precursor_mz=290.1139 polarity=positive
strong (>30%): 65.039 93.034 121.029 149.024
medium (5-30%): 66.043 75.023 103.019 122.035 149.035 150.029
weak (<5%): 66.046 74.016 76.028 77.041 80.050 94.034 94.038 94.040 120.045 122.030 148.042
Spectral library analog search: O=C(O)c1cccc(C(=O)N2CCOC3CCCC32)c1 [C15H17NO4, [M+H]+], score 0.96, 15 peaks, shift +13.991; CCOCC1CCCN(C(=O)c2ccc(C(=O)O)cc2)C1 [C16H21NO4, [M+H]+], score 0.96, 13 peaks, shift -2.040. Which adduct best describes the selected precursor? [M+H]+. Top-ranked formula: C14H15N3O4. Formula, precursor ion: C14H16N3O4+. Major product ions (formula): 149.024 C8H5O3+; 121.029 C7H5O2+; 93.034 C6H5O+. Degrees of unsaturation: 9. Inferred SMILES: CC(C)C(NC(=O)c1ccc(C(=O)O)cc1)c1ncon1. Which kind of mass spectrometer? Bruker timsTOF Pro 2. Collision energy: 60 eV. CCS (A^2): 166.0.
